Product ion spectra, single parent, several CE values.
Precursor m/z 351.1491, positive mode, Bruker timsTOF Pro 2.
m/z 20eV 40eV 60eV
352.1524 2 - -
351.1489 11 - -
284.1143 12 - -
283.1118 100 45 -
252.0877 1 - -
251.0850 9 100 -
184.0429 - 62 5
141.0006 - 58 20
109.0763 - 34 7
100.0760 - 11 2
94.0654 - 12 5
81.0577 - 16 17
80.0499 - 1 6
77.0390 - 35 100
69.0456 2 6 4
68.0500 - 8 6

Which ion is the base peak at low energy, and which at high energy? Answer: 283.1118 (C13H19N2O3S+) and 77.0390 (C6H5+), respectively.
Which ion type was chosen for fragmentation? [M+H]+
Annotate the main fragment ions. 283.1118 C13H19N2O3S+; 251.0850 C12H15N2O2S+; 184.0429 C8H10NO2S+; 141.0006 C6H5O2S+; 109.0763 C6H9N2+; 100.0760 C5H10NO+; 94.0654 C6H8N+; 81.0577 C5H7N+
Give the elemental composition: C16H22N4O3S
Top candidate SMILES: c1ccc(S(=O)(=O)NCCN2CC(OC)CC2c2ncc[nH]2)cc1
